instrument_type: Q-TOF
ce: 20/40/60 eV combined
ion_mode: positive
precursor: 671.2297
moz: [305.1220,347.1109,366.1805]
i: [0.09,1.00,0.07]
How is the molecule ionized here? [2M+Na]+. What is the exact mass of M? 324.1198. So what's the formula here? C15H15F3N4O.
